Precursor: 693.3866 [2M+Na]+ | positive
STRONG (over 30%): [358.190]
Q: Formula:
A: C21H25N3O
Q: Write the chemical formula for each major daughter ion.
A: 358.190 C21H25N3NaO+
Q: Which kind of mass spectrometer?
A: Bruker timsTOF Pro 2
Q: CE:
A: stepped 20/40/60 eV
Q: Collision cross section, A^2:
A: 272.6
